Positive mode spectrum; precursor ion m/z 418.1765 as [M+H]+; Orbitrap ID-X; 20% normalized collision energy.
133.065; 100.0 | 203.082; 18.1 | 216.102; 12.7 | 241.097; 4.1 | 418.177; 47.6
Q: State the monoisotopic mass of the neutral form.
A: 417.1689
Q: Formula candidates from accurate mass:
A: C14H27ClF3N7S (+0.7 ppm), C24H23N3O4 (+0.9 ppm), C12H23F4N9OS (+2.4 ppm), C18H25F2N3O6 (-4.6 ppm); 66 CHNOPSFCl formulas within 5 ppm
Q: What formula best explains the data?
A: C24H23N3O4
Q: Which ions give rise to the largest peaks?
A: 241.097 C14H13N2O2+, 216.102 C13H14NO2+, 203.082 C11H11N2O2+, 133.065 C9H9O+
Q: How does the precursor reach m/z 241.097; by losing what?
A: C10H11NO2
Q: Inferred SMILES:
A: COc1ccccc1-c1ccc(=O)n(C2CN(C(=O)C3OCCc4ccccc43)C2)n1
